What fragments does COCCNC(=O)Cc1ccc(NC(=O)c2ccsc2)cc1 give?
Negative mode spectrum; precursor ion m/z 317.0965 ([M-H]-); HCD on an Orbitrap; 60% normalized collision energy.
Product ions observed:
+++, > 30 %: 82.9954
++, 5–30 %: 132.0446, 44.9976, 56.9799
+, ≤ 5 %: 41.9980
